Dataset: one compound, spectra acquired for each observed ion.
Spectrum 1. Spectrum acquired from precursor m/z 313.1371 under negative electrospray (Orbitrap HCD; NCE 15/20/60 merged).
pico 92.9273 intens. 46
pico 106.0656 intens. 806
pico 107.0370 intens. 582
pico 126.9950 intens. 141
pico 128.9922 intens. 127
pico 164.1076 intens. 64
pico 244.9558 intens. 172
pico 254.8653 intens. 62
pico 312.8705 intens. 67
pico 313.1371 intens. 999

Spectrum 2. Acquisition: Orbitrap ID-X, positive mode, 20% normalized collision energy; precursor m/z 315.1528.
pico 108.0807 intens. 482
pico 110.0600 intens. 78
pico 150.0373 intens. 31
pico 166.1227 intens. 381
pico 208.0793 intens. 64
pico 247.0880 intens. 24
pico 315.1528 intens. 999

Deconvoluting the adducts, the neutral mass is 314.1444 from 313.1371 as [M-H]-, 314.1455 from 315.1528 as [M+H]+.
{"formula": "C18H22N2OS", "fragments": "from the [M-H]- precursor, 164.1076 C10H14NO-; 107.0370 C6H5NO-; 106.0656 C7H8N-", "smiles": "N(C(=S)Nc1ccc(OCCCC)cc1)c1ccc(C)cc1"}
